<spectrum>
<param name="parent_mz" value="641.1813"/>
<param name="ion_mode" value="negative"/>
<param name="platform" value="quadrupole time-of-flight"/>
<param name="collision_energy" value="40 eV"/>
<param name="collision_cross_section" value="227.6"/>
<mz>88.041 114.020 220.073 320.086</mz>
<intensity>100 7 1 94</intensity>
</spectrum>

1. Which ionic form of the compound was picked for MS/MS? [2M-H]-
2. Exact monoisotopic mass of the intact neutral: 321.0936
3. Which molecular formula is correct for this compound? C12H14F3N3O4
4. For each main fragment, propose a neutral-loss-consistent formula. 320.086 C12H13F3N3O4-, 114.020 C4H4NO3-, 88.041 C3H6NO2-
5. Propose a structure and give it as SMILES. O=C(O)CCNC(=O)NCc1cccnc1OCC(F)(F)F
6. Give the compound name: 3-[({[2-(2,2,2-trifluoroethoxy)pyridin-3-yl]methyl}carbamoyl)amino]propanoic acid
